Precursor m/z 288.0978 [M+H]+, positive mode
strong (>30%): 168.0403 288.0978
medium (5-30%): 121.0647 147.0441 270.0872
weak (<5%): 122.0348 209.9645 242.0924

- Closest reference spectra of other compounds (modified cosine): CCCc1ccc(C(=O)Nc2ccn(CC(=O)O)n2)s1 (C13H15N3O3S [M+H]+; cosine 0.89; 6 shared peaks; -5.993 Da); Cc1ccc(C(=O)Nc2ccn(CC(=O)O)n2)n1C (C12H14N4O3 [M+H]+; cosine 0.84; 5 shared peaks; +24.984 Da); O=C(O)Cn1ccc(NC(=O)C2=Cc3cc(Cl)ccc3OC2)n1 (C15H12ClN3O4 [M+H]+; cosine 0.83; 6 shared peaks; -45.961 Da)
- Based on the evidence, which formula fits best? C14H13N3O4
- Give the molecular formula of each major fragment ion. 270.0872 C14H12N3O3+, 168.0403 C6H6N3O3+, 147.0441 C9H7O2+, 122.0348 C5H4N3O+, 121.0647 C8H9O+
- Substructure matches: carboxylic acid, amide, benzene ring, pyrazole
- Assigned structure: O=C(O)Cn1ccc(NC(=O)c2ccc3c(c2)CCO3)n1
- Which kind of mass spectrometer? Orbitrap ID-X
- Energy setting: NCE 20
